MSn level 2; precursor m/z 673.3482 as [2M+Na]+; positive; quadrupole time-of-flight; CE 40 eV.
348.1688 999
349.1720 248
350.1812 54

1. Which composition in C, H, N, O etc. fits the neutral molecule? C19H23N3O2
2. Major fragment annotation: 348.1688 C19H23N3NaO2+
